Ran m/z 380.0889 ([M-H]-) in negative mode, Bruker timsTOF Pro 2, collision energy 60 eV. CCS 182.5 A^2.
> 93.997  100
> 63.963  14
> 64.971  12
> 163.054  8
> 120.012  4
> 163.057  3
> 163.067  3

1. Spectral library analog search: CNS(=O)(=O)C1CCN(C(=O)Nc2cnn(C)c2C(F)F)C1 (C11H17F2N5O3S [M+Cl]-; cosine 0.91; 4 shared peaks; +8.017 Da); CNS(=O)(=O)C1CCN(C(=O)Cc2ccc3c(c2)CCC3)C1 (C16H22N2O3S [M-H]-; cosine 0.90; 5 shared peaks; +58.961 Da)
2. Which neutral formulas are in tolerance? C14H18F3N3O4S (-2.2 ppm), C10H14F3N9O2S (+4.9 ppm), C9H16ClF4N7O3 (+5.9 ppm), C14H18ClF6NO2 (+8.3 ppm), C12H21ClF4N3O2P (-9.0 ppm); 145 CHNOPSFCl formulas within 10 ppm
3. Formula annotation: C14H18F3N3O4S
4. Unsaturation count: 6
5. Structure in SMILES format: CNS(=O)(=O)C1CCN(C(=O)NCc2ccc(OC(F)(F)F)cc2)C1
